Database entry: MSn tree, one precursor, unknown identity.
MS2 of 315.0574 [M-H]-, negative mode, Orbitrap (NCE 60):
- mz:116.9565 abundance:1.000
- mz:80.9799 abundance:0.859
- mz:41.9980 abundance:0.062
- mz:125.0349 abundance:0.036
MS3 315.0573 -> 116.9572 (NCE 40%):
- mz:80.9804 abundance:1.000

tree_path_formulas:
C13H16ClN2O3S- -(C9H14N2O3)-> C4H2ClS-
What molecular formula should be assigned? C13H17ClN2O3S
Candidate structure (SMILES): COC(=O)N1CCC(CNC(=O)c2ccc(Cl)s2)CC1
